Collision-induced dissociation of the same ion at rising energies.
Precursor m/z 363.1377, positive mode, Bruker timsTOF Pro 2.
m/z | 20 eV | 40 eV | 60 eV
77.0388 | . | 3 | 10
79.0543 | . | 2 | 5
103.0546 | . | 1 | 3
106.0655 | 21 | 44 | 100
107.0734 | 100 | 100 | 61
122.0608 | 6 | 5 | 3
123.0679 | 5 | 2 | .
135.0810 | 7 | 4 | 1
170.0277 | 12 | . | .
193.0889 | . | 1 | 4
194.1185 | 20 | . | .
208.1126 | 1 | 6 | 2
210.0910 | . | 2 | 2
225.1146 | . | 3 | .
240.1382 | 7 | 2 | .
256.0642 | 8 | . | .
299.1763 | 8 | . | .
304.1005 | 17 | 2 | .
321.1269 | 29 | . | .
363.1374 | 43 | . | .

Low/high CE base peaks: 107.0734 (C7H9N+) / 106.0655 (C7H8N+).
Question: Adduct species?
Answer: [M+H]+
Question: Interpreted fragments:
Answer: 321.1269 C16H21N2O3S+; 304.1005 C16H18NO3S+; 194.1185 C11H16NO2+; 170.0277 C7H8NO2S+; 107.0734 C7H9N+; 106.0655 C7H8N+; 77.0388 C6H5+
Question: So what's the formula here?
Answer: C18H22N2O4S
Question: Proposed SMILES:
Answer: COc1ccc(CCNC(C)=O)cc1S(=O)(=O)N(C)c1ccccc1
